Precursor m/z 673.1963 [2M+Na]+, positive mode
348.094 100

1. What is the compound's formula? C15H14F3N3O2
2. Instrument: Bruker timsTOF Pro 2
3. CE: 20 eV
4. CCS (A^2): 241.8
